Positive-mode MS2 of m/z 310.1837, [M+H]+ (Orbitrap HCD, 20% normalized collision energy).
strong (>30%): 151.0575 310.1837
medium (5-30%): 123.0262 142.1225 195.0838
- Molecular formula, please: C17H27NO2S
- Top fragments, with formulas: 195.0838 C11H15OS+; 151.0575 C9H11S+; 142.1225 C8H16NO+; 123.0262 C7H7S+
- Compound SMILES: C(COCCN1CC(C)OC(C)C1)Sc1ccc(C)cc1
